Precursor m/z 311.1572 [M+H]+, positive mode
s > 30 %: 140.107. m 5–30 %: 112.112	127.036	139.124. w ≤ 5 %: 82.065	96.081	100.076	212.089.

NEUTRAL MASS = 310.1493
FORMULA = C16H20F2N2O2
FRAGMENTS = 212.089 C11H12F2NO+, 140.107 C8H14NO+, 139.124 C8H15N2+, 127.036 C7H5F2+, 112.112 C7H14N+, 82.065 C5H8N+
GROUPS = amide, lactam, benzene ring, aryl fluoride
NAME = 2-(2,3-difluorophenyl)-N-[2-(2-oxopiperidin-1-yl)propyl]acetamide
SMILES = CC(CNC(=O)Cc1cccc(F)c1F)N1CCCCC1=O
INSTRUMENT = Bruker timsTOF Pro 2
COLLISION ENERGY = 40 eV
CCS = 169.0
